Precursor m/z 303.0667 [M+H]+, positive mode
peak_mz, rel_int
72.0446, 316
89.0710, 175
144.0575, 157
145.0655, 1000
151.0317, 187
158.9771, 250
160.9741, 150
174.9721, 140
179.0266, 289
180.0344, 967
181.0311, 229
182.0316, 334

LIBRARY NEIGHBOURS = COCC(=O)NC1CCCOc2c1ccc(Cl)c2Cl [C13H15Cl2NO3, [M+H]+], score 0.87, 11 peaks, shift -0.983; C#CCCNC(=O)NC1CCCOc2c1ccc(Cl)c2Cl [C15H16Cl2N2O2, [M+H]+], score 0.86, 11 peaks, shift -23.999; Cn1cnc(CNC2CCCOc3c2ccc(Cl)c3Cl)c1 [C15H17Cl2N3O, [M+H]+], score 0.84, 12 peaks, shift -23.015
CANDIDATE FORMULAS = C13H16Cl2N2O2 (+1.8 ppm), C11H11F5O4 (+5.5 ppm), C17H12F2OS (+5.7 ppm); 66 CHNOPSFCl formulas within 10 ppm
FORMULA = C13H16Cl2N2O2
GROUPS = urea, benzene ring, aryl chloride
SMILES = CN(C)C(=O)NC1CCCOc2c1ccc(Cl)c2Cl
INSTRUMENT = Bruker timsTOF Pro 2
COLLISION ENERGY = 40 eV
CCS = 164.5
